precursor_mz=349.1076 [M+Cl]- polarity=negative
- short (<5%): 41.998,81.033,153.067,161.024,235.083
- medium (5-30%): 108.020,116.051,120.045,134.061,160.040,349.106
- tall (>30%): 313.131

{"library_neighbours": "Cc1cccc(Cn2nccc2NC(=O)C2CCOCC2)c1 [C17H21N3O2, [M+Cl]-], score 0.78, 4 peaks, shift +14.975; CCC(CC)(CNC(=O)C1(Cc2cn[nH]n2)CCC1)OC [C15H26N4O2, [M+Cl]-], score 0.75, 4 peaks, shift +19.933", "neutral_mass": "314.1379", "formula": "C16H18N4O3", "neutral_losses": "ClH (hydrogen chloride) to 313.131", "smiles": "O=C(CNC(=O)c1ccccc1)Nc1cnn(C2CCOC2)c1", "instrument": "Orbitrap ID-X, MSn scans merged into one pseudo-MS2", "collision_energy": "NCE 15/20/40/60 merged"}
